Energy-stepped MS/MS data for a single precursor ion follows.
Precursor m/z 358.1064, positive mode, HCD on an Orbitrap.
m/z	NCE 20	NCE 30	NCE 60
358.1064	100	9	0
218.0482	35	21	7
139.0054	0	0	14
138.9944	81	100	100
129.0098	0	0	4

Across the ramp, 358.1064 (C17H17ClN5O2+) is the base peak at the low end and 138.9944 (C7H4ClO+) at the high end.
Which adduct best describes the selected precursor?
[M+H]+
Which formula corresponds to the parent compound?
C17H16ClN5O2
Translate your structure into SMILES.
Cc1cc(NC(=O)c2ccccc2Cl)n(-c2nc(=O)c(C)c(C)[nH]2)n1
